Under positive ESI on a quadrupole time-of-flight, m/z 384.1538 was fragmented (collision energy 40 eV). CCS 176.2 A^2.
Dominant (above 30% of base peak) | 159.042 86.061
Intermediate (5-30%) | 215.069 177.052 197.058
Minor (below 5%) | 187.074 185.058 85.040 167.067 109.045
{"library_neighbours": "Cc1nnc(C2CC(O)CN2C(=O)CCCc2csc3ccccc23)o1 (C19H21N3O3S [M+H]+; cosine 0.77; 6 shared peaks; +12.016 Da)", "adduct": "[M+H]+", "formula": "C18H20F3N3O3", "precursor_ion": "C18H21F3N3O3+", "fragments": "215.069 C11H10F3O+, 197.058 C11H8F3+, 159.042 C8H6F3+, 86.061 C4H8NO+", "groups": "amide; benzene ring; morpholine; trifluoromethyl", "smiles": "Cc1noc(C2COCCN2C(=O)CCCc2cccc(C(F)(F)F)c2)n1"}
